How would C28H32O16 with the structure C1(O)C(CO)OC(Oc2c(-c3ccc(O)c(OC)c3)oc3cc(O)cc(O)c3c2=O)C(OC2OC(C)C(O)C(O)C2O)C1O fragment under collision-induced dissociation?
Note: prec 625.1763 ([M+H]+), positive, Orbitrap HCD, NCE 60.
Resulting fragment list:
57.0336=0.052 C3H5O+
71.0492=0.177 C4H7O+
85.0285=0.254 C4H5O2+
97.0285=0.050 C5H5O2+
153.0184=0.164 C7H5O4+
229.0502=0.075
246.0523=0.051
257.0447=0.098 C14H9O5+
274.0478=0.166 C14H10O6+
285.0400=0.186 C15H9O6+
302.0426=0.617 C15H10O7+
317.0660=1.000 C16H13O7+
